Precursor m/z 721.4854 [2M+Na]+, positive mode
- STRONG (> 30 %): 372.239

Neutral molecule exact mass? 349.2478
Provide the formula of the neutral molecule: C18H31N5O2
RDBE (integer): 6
Instrument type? Bruker timsTOF Pro 2
CE: 60 eV
Collision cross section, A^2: 265.8
